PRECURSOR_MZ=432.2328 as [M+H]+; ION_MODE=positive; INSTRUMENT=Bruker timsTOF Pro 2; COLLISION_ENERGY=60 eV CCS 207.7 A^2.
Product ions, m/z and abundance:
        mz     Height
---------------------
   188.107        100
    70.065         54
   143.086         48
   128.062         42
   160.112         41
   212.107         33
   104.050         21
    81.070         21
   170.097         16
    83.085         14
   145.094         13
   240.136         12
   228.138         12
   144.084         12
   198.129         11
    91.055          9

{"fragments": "212.107 C14H14NO+, 188.107 C12H14NO+, 160.112 C11H14N+, 104.050 C7H6N+, 70.065 C4H8N+", "formula": "C23H33N3O3S", "rdbe": "9", "groups": "sulfonamide; benzene ring; pyrrolidine", "smiles": "CC(C)c1oc(C2CCCN2S(=O)(=O)N(C)C2CCCCC2)nc1-c1ccccc1"}
